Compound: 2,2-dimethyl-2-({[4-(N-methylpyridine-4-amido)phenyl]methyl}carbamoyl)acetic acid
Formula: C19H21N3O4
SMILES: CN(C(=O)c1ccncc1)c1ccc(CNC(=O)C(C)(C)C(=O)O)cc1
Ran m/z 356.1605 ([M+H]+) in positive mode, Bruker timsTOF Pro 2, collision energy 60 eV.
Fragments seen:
78.0344 <27> C5H4N+
106.0293 <20> C6H4NO+
119.0610 <100> C7H7N2+
120.0814 <6> C8H10N+
CCS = 175.6
